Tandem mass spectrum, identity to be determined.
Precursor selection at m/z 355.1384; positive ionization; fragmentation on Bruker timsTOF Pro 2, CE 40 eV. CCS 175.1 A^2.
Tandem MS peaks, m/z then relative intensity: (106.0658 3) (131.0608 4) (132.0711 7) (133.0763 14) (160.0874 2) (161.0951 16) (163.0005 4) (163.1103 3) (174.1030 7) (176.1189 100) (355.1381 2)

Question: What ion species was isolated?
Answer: [M+H]+
Question: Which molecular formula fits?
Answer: C16H17F3N4O2
Question: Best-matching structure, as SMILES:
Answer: CN(C)c1ccc(C2CCCN2C(=O)c2ccoc2C(F)(F)F)nn1
